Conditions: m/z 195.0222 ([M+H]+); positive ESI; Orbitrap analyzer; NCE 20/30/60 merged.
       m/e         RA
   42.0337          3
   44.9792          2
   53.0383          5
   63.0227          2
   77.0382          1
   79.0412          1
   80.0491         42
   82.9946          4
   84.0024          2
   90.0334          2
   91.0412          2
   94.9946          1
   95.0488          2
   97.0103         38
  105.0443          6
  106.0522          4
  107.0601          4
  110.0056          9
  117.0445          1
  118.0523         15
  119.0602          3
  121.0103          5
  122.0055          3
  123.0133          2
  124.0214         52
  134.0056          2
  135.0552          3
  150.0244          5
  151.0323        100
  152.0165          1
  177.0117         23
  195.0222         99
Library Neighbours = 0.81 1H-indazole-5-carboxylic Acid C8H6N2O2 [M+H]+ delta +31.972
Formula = C8H6N2O2S
Fragments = 177.0117 C8H5N2OS+, 151.0323 C7H7N2S+, 150.0244 C7H6N2S+, 82.9946 C4H3S+
Smiles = O=C(O)c1ccc(-c2ccn[nH]2)s1
